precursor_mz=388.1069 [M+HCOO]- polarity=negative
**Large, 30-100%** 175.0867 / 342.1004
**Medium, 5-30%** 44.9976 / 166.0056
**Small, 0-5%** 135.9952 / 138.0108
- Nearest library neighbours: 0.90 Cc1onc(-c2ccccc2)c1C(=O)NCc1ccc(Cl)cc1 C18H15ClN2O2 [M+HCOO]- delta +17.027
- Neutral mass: 343.1088
- Formulas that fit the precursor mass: C18H18ClN3O2 (-0.2 ppm), C10H19ClF5N3O2 (+0.3 ppm), C8H16ClF2N9O2 (+1.0 ppm), C11H18ClN9S (-2.2 ppm), C10H16F3N5O5 (-4.8 ppm); 32 CHNOPSFCl formulas within 5 ppm
- From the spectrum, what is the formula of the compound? C18H18ClN3O2
- Which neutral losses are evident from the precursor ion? CH2O2 (formic acid from the adduct) to 342.1004
- SMILES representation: CN1C(=O)CCc2cc(NC(=O)NCc3ccc(Cl)cc3)ccc21
- Instrument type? Orbitrap ID-X
- Which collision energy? 20% (normalized)
